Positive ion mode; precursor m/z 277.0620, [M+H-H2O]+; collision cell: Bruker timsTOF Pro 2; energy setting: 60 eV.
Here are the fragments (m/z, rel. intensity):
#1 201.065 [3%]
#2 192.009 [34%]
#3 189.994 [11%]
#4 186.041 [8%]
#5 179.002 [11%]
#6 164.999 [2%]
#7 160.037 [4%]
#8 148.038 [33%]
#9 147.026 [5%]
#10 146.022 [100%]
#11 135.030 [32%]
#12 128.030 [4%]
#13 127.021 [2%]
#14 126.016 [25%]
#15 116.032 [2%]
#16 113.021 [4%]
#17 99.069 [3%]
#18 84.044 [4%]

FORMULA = C11H13F3N2O2S
GROUPS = amide, alcohol, thioether, pyridine, trifluoromethyl
SMILES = CC(CO)NC(=O)CSc1ccc(C(F)(F)F)cn1
